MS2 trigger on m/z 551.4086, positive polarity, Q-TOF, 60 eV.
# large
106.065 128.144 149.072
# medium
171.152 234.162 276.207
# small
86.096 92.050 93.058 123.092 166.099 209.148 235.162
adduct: [2M+H]+
neutral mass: 275.1998
formula: C16H25N3O
fragments: 276.207 C16H26N3O+; 234.162 C13H20N3O+; 149.072 C8H9N2O+; 128.144 C8H18N+; 106.065 C7H8N+
smiles: CC(C)N(CC1CCC1)C(=O)NCCc1cccnc1
